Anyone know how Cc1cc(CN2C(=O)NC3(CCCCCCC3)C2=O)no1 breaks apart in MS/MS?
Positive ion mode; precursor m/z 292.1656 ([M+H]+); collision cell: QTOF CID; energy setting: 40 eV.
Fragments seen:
**MEDIUM (5-30%)** 81.0697 85.0394 93.0704 95.0861 139.0503 152.1075
**TALL (>30%)** 67.0543 96.0451 109.1018 126.1283 138.1284 181.1342
Ion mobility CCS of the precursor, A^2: 169.4
